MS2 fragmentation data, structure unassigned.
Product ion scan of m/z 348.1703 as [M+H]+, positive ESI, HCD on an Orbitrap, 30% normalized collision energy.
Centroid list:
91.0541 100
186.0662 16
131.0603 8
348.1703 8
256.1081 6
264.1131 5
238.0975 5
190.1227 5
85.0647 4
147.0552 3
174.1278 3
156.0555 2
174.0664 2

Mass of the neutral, [M+H]+ basis: 348.1703 - 1.0073 = 347.1630 Da
Accurate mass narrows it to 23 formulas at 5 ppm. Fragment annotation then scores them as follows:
C21H21N3O2 -1.0 ppm, 100%
C12H23FN7O2P -1.3 ppm, 89%
C14H18FN9O +3.4 ppm, 96%
C18H22FN3O3 -4.3 ppm, 94%
Most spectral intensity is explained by C21H21N3O2; it sits at -1.0 ppm with RDBE 13.
Consistent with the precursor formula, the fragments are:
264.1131 C16H14N3O+, loss of C5H8O
256.1081 C14H14N3O2+, loss of toluene (C7H8)
238.0975 C14H12N3O+, loss of C7H10O
190.1227 C12H16NO+, loss of C9H6N2O
186.0662 C10H8N3O+, loss of C11H14O
131.0603 C8H7N2+, loss of C13H15NO2
91.0541 C7H7+, loss of C14H15N3O2; benzyl/tropylium
Fragment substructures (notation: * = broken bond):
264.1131 *N(Cc1ccccc1)C(=O)c1nccc2cccnc12
256.1081 *N(CC1CCCO1)C(=O)c1nccc2cccnc12
190.1227 *N(Cc1ccccc1)CC1CCCO1
131.0603 *c1nccc2cccnc12
Name: N-benzyl-N-[(oxolan-2-yl)methyl]-1,7-naphthyridine-8-carboxamide; Formula: C21H21N3O2; SMILES: O=C(c1nccc2cccnc12)N(Cc1ccccc1)CC1CCCO1
